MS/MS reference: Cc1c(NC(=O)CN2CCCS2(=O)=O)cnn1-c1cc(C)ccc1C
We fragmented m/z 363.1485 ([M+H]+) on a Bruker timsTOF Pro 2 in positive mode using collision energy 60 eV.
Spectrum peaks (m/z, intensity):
>30% at m/z 228.1137 [C13H14N3O+]; 213.0908; 158.0940; 134.0275 [C4H8NO2S+]; 185.1035; 159.0985.
5-30% at m/z 146.0969; 105.0705 [C8H9+].
